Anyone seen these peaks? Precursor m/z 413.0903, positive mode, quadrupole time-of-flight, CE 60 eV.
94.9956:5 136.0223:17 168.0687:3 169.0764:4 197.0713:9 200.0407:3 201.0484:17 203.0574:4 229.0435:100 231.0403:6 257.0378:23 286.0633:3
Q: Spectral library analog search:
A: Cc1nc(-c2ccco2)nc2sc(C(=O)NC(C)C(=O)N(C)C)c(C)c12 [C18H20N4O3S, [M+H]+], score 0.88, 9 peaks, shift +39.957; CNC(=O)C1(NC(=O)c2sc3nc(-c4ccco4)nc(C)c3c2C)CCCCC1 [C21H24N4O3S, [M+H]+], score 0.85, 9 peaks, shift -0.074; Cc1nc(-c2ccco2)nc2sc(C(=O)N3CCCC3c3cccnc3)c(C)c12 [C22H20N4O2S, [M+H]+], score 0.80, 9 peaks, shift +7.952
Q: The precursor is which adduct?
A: [M+H]+
Q: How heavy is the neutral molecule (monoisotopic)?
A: 412.0817
Q: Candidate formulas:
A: C13H27Cl2FN2O3S2 (+1.5 ppm), C17H15F3N4O3S (+3.2 ppm), C12H18F2N6O4S2 (+7.6 ppm), C9H14F6N8O2S (-8.3 ppm); 258 CHNOPSFCl formulas within 10 ppm
Q: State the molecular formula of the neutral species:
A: C17H15F3N4O3S
Q: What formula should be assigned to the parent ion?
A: C17H16F3N4O3S+
Q: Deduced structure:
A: Cc1nc(-c2ccco2)nc2sc(C(=O)NCC(=O)NCC(F)(F)F)c(C)c12
